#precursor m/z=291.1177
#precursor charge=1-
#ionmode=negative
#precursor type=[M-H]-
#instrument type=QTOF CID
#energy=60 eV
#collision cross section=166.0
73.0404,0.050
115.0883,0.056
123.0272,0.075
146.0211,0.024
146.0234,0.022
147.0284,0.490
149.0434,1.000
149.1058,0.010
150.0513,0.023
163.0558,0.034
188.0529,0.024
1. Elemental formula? C15H20N2O2S
2. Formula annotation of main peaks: 149.0434 C9H9S-; 147.0284 C9H7S-; 123.0272 C7H7S-
3. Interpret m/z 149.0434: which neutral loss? C6H10N2O2
4. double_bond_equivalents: 7
5. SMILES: Cc1ccc2c(c1)SC(C(=O)NCC(=O)NC(C)C)C2
